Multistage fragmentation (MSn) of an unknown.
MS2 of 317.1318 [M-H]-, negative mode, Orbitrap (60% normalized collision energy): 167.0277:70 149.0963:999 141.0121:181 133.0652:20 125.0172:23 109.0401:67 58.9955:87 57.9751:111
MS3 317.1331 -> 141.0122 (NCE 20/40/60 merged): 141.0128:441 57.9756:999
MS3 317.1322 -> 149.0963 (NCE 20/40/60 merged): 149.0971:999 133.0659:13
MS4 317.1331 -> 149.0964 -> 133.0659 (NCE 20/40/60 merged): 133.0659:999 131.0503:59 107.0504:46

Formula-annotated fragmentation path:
C17H21N2O2S- -(C12H16O)-> C5H5N2OS-
C17H21N2O2S- -(C7H8N2OS)-> C10H13O- -(CH4)-> C9H9O-
From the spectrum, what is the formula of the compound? C17H22N2O2S. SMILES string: Cc1ccc(C(C)C)c(OCCSc2nc(=O)cc(C)[nH]2)c1.
